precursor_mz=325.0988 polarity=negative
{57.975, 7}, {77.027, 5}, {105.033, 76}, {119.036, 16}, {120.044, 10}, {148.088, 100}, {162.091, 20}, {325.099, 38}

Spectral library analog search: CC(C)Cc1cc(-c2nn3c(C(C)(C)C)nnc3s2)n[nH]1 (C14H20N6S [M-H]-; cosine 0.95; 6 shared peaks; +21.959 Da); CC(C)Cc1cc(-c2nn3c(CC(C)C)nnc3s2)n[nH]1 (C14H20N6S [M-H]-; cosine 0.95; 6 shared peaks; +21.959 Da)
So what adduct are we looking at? [M-H]-
Best-fit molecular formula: C14H14N8S
Sum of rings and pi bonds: 12
Suggested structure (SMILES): CC(C)Cc1cc(-c2nn3c(-c4cnccn4)nnc3s2)n[nH]1
MS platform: Orbitrap ID-X, MSn scans merged into one pseudo-MS2
Energy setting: stepped or merged NCE 20/40/45/60
